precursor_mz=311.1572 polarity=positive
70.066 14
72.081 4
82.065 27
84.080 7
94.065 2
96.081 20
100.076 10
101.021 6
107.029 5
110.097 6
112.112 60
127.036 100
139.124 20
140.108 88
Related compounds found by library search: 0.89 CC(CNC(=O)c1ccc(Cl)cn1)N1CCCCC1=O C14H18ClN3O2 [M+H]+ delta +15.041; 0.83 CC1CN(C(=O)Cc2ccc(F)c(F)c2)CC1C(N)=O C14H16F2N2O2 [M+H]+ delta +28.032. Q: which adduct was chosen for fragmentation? [M+H]+. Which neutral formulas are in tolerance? C16H20F2N2O2 (+2.1 ppm), C21H23Cl (+3.5 ppm), C18H27ClS (-7.3 ppm), C11H23FN4O3S (+7.8 ppm), C11H18F4N6 (-9.6 ppm); 28 CHNOPSFCl formulas within 10 ppm. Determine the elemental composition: C16H20F2N2O2. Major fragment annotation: 140.108 C8H14NO+, 139.124 C8H15N2+, 127.036 C7H5F2+, 112.112 C7H14N+, 100.076 C5H10NO+, 96.081 C6H10N+, 82.065 C5H8N+, 70.066 C4H8N+. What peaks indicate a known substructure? 84.080 = tetrahydropyridinium (piperidine type). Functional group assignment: amide, lactam, benzene ring, aryl fluoride. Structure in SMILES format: CC(CNC(=O)Cc1cccc(F)c1F)N1CCCCC1=O. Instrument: Bruker timsTOF Pro 2. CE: 60 eV. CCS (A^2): 169.0.
